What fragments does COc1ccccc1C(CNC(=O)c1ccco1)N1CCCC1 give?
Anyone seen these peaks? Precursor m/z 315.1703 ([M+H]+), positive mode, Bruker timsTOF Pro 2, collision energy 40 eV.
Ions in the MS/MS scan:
m=95.013 h=100
m=121.065 h=3
m=135.044 h=8
m=136.041 h=3
m=158.067 h=5
m=161.048 h=4
m=173.097 h=3
m=176.071 h=10
Collision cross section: 170.7
